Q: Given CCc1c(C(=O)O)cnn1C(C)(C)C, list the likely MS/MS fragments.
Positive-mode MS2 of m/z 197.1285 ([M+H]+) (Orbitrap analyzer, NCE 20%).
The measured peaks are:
57.0697 = 16 <C4H9+>; 141.0657 = 100 <C6H9N2O2+>; 155.0816 = 5 <C7H11N2O2+>; 197.1286 = 5 <C10H17N2O2+>
